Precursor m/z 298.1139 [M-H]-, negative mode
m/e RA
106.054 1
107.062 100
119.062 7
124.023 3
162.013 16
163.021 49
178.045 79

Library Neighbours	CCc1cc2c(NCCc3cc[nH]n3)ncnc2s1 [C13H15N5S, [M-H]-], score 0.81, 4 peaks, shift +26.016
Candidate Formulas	C15H17N5S (+2.4 ppm), C10H23FN3O2PS (-7.0 ppm), C17H15F2N3 (-7.4 ppm); 30 CHNOPSFCl formulas within 10 ppm
Formula	C15H17N5S
Fragments	178.045 C8H8N3S-; 163.021 C7H5N3S-; 107.062 C6H7N2-
Smiles	c1(C2CCCN2c2ncnc3sc(CC)cc23)ccn[nH]1
Name	5-(1-{6-ethylthieno[2,3-d]pyrimidin-4-yl}pyrrolidin-2-yl)-1H-pyrazole
Instrument	Bruker timsTOF Pro 2
Collision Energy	40 eV
Ccs	170.4
